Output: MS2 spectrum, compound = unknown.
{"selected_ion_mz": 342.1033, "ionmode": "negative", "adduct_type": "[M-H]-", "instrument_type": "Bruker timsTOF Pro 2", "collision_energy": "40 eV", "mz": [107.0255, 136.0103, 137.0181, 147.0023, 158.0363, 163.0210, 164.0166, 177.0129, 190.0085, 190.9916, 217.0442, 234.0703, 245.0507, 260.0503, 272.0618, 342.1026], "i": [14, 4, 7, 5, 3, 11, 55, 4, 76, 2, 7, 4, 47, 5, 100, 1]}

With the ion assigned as [M-H]-, the free molecule has mass 342.1033 + 1.0073 = 343.1106.
A 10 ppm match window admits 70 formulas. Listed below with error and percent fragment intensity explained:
C16H17N5O2S +0.8 ppm, 100%
C11H18ClN9S +3.3 ppm, 100%
C13H15F2N5O4 +4.0 ppm, 100%
C18H18ClN3O2 +5.3 ppm, 100%
C17H18N3O3P +5.8 ppm, 100%
Candidates C16H17N5O2S and C11H18ClN9S share identical fragment coverage; final call C16H17N5O2S (+0.8 ppm, RDBE 11).
Fragments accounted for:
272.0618 C12H10N5OS-, loss of C4H6O
260.0503 C12H10N3O2S-, loss of C4H6N2
217.0442 C11H9N2OS-, loss of C5H7N3O
190.0085 C8H4N3OS-, loss of C8H12N2O
107.0255 C5H3N2O-, loss of C11H13N3OS
Suggested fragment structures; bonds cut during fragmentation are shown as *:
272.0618 *Nc1nc2ccc(NC(=O)Cn3ccnc3)cc2s1
260.0503 *C(=O)Nc1ccc2nc(NC(=O)CCC)sc2c1
217.0442 *c1ccc2nc(NC(=O)CCC)sc2c1
107.0255 *C(=O)Cn1ccnc1
The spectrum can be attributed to N-{6-[2-(1H-imidazol-1-yl)acetamido]-1,3-benzothiazol-2-yl}butanamide, C16H17N5O2S, CCCC(=O)Nc1nc2ccc(NC(=O)Cn3ccnc3)cc2s1.
